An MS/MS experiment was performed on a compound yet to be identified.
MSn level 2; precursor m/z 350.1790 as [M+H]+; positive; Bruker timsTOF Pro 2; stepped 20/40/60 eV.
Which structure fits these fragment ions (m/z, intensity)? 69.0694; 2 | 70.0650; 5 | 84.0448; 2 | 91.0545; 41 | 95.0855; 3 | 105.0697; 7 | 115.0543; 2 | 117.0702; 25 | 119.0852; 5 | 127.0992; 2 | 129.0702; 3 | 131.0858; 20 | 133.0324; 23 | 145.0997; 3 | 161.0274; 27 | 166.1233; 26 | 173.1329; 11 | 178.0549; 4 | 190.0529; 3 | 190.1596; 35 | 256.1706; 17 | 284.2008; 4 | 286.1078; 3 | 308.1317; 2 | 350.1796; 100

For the [M+H]+ case the neutral comes to 350.1790 - 1.0073 = 349.1717 Da.
We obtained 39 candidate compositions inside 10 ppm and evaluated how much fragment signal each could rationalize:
C17H21F2N5O +0.9 ppm, 97%
C19H27NO3S +1.6 ppm, 98%
C20H20FN5 +4.2 ppm, 97%
C17H24FN5S -5.5 ppm, 98%
Product-ion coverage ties C19H27NO3S with C17H24FN5S; formula assigned as C19H27NO3S (+1.6 ppm, RDBE 7).
Fragments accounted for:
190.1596 C13H20N+, loss of C6H8O3S
166.1233 C10H16NO+, loss of C9H12O2S
161.0274 C6H9O3S+, loss of C13H19N
117.0702 C9H9+, loss of C10H19NO3S
91.0545 C7H7+, loss of C12H21NO3S; benzyl/tropylium
The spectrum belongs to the C19H27NO3S compound c1cccc(C(CC)C2CCCN2C(=O)CC2CCS(=O)(=O)C2)c1.
The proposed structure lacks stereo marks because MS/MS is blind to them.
